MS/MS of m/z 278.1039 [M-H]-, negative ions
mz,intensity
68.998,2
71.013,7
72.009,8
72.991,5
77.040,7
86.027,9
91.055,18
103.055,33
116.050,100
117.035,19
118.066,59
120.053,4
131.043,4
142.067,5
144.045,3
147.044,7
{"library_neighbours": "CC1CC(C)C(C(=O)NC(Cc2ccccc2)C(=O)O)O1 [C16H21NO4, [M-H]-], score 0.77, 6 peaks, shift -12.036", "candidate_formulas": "C14H17NO5 (+1.8 ppm), C15H13N5O (-3.0 ppm), C13H18N3O2P (-8.9 ppm); 17 CHNOPSFCl formulas within 10 ppm", "formula": "C14H17NO5", "fragments": "118.066 C8H8N-, 116.050 C8H6N-, 103.055 C8H7-, 91.055 C7H7-, 86.027 C3H4NO2-, 77.040 C6H5-, 72.009 C2H2NO2-, 71.013 C3H3O2-", "smiles": "O=C(O)C(Cc1ccccc1)NC(=O)C1COCCO1", "name": "(2S)-2-[(1,4-dioxan-2-yl)formamido]-3-phenylpropanoic acid", "instrument": "Bruker timsTOF Pro 2", "collision_energy": "60 eV", "ccs": "166.5"}
